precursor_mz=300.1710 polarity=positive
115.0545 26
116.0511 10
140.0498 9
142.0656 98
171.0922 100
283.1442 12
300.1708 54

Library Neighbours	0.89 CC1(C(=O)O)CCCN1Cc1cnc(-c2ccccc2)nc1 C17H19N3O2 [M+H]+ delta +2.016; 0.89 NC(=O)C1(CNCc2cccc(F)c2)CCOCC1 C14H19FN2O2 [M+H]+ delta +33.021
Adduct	[M+H]+
Formula	C17H21N3O2
Precursor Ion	C17H22N3O2+
Groups	amide, secondary amine, benzene ring, pyridine
Smiles	NC(=O)C1(CNCc2ccc3ccccc3n2)CCOCC1
Instrument	Bruker timsTOF Pro 2
Collision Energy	stepped 20/40/60 eV
Ccs	168.2
